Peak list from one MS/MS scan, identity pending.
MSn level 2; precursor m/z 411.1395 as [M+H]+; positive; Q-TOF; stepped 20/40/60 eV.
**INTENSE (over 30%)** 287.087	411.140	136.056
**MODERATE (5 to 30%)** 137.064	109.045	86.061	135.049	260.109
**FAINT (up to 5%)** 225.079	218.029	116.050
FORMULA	C19H23FN2O5S
SMILES	COc1ccc(OCCNc2ccc(F)c(S(=O)(=O)N3CCOCC3)c2)cc1
NAME	4-fluoro-N-[2-(4-methoxyphenoxy)ethyl]-3-(morpholine-4-sulfonyl)aniline
